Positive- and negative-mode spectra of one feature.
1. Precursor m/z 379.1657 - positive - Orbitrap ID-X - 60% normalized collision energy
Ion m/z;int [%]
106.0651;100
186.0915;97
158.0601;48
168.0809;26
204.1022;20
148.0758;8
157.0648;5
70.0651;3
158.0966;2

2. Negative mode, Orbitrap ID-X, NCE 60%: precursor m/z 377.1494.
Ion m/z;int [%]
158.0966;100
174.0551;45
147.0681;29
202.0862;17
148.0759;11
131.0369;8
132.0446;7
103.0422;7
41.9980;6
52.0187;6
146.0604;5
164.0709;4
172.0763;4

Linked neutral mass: 378.1584 from 379.1657 as [M+H]+, 378.1567 from 377.1494 as [M-H]-
Q: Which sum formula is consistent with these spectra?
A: C22H22N2O4
Q: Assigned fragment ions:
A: from the [M-H]- precursor, 202.0862 C12H12NO2-; 174.0551 C10H8NO2-; 158.0966 C11H12N-; 148.0759 C9H10NO-; 147.0681 C9H9NO-
Q: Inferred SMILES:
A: CC(=O)Nc1ccc(CC(=O)N2CCCC3(C2)OC(=O)c2ccccc23)cc1
